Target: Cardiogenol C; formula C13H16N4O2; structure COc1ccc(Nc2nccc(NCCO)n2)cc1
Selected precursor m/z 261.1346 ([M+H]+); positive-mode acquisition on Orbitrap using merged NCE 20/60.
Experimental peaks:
major, over 30%: 261.1345. moderate, 5 to 30%: 69.0446 / 70.0287 / 157.0636 / 217.1089. minor, up to 5%: 44.0495 / 122.0601 / 185.0588.
